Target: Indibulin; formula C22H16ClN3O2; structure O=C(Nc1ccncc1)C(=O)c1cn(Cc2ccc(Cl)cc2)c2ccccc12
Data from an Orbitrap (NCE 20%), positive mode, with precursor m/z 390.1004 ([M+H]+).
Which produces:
96.0444 90
121.0396 999 C6H5N2O+
125.0161 21 C7H6Cl+
268.0528 687 C16H11ClNO+
362.1057 126 C21H17ClN3O+
390.1010 352 C22H17ClN3O2+
